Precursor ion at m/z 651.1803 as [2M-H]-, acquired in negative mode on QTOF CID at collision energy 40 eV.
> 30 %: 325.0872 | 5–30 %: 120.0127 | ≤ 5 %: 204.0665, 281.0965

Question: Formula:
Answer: C14H18N2O5S
Question: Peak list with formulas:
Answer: 281.0965 C13H17N2O3S-, 120.0127 C3H6NO2S-
Question: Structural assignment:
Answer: Cc1ccc(C(=O)O)cc1NC(=O)CCN1CCCS1(=O)=O
